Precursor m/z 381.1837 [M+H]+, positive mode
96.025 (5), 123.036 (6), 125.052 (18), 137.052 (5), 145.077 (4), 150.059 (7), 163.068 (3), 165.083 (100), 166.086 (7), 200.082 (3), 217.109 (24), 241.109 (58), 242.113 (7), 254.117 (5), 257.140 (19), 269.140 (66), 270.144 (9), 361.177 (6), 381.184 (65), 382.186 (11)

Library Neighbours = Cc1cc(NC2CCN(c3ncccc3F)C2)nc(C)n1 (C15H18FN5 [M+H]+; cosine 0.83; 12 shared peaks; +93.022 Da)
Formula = C20H21FN6O
Fragments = 361.177 C20H21N6O+; 269.140 C15H17N4O+; 257.140 C14H17N4O+; 241.109 C13H13N4O+; 217.109 C11H13N4O+; 165.083 C9H10FN2+; 150.059 C8H7FN2+; 125.052 C6H6FN2+
Smiles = c1(-c2ccc(NC3CCN(c4ncccc4F)C3)nc2)nc(CC)cc(=O)[nH]1
Name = 6-ethyl-2-(6-{[1-(3-fluoropyridin-2-yl)pyrrolidin-3-yl]amino}pyridin-3-yl)-3,4-dihydropyrimidin-4-one
Instrument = Bruker timsTOF Pro 2
Collision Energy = 40 eV
Ccs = 192.7
